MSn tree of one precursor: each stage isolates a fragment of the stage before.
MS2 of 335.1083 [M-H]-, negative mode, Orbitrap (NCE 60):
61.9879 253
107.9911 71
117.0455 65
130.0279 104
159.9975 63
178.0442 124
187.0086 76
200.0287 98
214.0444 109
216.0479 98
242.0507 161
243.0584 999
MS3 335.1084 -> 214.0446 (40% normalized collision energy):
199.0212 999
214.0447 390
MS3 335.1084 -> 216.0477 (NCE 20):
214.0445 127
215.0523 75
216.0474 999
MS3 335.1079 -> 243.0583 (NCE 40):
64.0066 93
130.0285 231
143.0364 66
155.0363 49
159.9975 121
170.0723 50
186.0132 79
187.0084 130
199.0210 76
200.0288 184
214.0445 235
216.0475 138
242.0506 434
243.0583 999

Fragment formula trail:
C17H15N6S- -(C6H6N)-> C11H9N5S-
{"formula": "C17H16N6S", "smiles": "CCc1nc(Nc2cnn(Cc3ccccn3)c2)c2ccsc2n1"}
